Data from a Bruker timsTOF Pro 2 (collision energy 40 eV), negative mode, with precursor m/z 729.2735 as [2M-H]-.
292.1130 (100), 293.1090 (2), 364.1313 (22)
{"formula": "C17H23N3O4S"}
